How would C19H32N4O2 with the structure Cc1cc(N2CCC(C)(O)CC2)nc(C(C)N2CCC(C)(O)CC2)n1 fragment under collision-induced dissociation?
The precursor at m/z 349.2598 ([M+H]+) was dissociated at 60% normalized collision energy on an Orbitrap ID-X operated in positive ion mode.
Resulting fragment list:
56.0493   17 = C3H6N+ / 82.0650   4 = C5H8N+ / 98.0962   26 = C6H12N+ / 122.0710   16 = C6H8N3+ / 124.1118   12 = C8H14N+ / 142.1225   53 = C8H16NO+ / 148.0867   47 = C8H10N3+ / 177.1130   4 = C9H13N4+ / 190.1338   5 = C11H16N3+ / 208.1444   81 = C11H18N3O+ / 216.1493   12 = C13H18N3+ / 234.1600   100 = C13H20N3O+ / 235.1679   19 / 245.1763   4 = C14H21N4+ / 263.1866   35 = C14H23N4O+
